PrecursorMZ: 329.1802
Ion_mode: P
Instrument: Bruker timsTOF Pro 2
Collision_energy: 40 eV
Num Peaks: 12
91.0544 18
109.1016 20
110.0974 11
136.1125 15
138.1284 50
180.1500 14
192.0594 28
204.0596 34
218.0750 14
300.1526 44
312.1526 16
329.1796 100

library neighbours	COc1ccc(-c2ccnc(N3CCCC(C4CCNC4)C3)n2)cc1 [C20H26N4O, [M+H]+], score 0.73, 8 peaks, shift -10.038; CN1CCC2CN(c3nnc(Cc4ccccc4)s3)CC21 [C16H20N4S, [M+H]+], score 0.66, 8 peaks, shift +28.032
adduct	[M+H]+
formula	C18H24N4S
fragments	300.1526 C17H22N3S+; 204.0596 C10H10N3S+; 138.1284 C9H16N+
smiles	c1ccccc1Cc1nnc(N2CCCC(C3CCNC3)C2)s1
